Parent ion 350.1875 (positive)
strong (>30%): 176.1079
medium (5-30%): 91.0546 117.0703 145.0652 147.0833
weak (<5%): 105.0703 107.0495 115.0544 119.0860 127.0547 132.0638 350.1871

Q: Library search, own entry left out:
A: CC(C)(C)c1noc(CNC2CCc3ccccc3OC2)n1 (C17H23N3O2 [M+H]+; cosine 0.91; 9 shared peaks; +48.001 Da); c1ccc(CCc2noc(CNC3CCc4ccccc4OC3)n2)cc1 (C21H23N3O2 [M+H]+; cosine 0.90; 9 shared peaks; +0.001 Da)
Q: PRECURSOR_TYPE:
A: [M+H]+
Q: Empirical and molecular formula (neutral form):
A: C21H23N3O2
Q: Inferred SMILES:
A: Cc1ccccc1Cc1noc(CNC2CCc3ccccc3OC2)n1
Q: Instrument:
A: Bruker timsTOF Pro 2
Q: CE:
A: 20/40/60 eV combined
Q: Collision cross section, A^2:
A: 186.3
